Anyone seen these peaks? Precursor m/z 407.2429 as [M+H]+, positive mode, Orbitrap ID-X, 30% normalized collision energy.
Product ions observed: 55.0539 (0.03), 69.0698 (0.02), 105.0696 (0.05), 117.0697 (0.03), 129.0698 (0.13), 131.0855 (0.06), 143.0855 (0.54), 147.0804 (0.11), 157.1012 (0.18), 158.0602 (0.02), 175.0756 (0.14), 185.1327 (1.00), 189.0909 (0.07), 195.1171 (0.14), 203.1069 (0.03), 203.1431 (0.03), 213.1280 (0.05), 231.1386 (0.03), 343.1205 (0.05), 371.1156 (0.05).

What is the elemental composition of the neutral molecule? C23H34O6. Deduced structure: C=C1C(=O)OC2CC(C)=C(C(C)CCCOC(C)=O)C(OC(=O)CC(C)CC)C12.
